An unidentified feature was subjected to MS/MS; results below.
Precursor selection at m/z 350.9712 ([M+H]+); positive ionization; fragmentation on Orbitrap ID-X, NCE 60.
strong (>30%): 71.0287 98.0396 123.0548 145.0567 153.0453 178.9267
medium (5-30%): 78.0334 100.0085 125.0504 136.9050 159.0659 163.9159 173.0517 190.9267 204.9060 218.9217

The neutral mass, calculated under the [M+H]+ assumption, is 350.9712 - 1.0073 = 349.9639 Da.
Elemental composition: C10H9BrF2N4OS, -2.6 ppm, RDBE 7.
The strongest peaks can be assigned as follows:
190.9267 C4H4BrN2S+, loss of C6H6F2N2O
178.9267 C3H4BrN2S+, loss of C7H6F2N2O
173.0517 C7H7F2N2O+, loss of C3H3BrN2S
153.0453 C7H6FN2O+, loss of C3H4BrFN2S
145.0567 C6H7F2N2+, loss of C4H3BrN2OS
123.0548 C6H7N2O+, loss of C4H3BrF2N2S
100.0085 C3H4N2S+, loss of C7H6BrF2N2O
98.0396 C5H5FN+, loss of C5H5BrFN3OS
78.0334 C5H4N+, loss of C5H6BrF2N3OS
Suggested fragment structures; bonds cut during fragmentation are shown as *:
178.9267 *Nc1ncc(Br)s1
173.0517 *C(=O)Cn1nc(C(F)F)cc1C
145.0567 *Cn1nc(C(F)F)cc1C
123.0548 *C(=O)Cn1nc(*)cc1C
Structure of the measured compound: N-(5-bromo-1,3-thiazol-2-yl)-2-[3-(difluoromethyl)-5-methyl-1H-pyrazol-1-yl]acetamide, C10H9BrF2N4OS, Cc1cc(C(F)F)nn1CC(=O)Nc1ncc(Br)s1.
